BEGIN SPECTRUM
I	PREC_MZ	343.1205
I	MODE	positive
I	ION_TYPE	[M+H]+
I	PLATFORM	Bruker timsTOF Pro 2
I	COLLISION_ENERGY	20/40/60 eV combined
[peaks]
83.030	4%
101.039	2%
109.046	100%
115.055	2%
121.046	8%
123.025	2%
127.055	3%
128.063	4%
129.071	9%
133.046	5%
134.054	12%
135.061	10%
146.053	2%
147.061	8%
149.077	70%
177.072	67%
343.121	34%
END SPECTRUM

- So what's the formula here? C17H15FN4O3
- Moieties: benzene ring; pyrimidine; aryl fluoride
- Annotated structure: Cn1cc(-c2noc(C3(Cc4ccc(F)cc4)CC3)n2)c(=O)[nH]c1=O
